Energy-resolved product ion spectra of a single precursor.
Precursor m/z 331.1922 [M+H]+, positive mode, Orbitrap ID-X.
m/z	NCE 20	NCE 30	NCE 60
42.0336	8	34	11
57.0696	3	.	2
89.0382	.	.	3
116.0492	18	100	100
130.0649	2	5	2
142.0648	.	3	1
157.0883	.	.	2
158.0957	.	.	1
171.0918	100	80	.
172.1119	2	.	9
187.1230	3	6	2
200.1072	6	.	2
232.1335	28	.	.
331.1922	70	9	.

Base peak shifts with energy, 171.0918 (C11H11N2+) first, then 116.0492 (C8H6N+) at the top of the ramp.
Provide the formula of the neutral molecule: C21H22N4
Proposed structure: CC(C)c1nc2ccccc2n1C1CN(Cc2cccc(C#N)c2)C1
